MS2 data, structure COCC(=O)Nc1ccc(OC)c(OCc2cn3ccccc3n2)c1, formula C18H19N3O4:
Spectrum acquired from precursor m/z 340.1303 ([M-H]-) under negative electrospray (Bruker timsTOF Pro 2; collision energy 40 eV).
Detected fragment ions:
121.0174:8 122.0253:2 149.0124:100 164.0341:10[C8H6NO3-] 164.0381:12 194.0466:74[C9H8NO4-]
CCS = 181.9
